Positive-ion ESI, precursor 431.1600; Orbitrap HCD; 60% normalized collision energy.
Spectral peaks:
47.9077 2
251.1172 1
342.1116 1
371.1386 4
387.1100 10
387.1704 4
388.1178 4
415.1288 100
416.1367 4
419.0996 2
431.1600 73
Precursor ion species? [M+H]+. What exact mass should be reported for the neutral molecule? 430.1529. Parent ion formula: C25H23N2O5+. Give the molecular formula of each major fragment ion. 415.1288 C24H19N2O5+; 387.1704 C24H23N2O3+; 387.1100 C23H17NO5+. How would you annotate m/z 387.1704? C24H23N2O3+. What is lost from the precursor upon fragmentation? CO2 (carbon dioxide) to 387.1704. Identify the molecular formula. C25H22N2O5. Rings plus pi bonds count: 16. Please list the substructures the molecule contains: carboxylic acid; lactone; aniline nitrogen; benzene ring. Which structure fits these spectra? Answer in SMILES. CN(C)c1ccc2c(c1)Oc1cc(N(C)C)ccc1C21OC(=O)c2cc(C(=O)O)ccc21.
